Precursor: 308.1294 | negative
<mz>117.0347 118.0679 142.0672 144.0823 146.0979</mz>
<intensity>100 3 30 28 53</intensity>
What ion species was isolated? [M-H]-. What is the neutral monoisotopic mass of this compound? 309.1365. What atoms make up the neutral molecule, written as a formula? C19H19NO3. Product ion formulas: 146.0979 C10H12N-, 142.0672 C10H8N-, 117.0347 C8H5O-. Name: 4-[2-(7-methyl-1,2,3,4-tetrahydroquinolin-1-yl)-2-oxoethyl]benzoic acid. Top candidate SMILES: Cc1ccc2c(c1)N(C(=O)Cc1ccc(C(=O)O)cc1)CCC2. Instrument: Bruker timsTOF Pro 2. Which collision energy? 60 eV. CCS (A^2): 182.8.
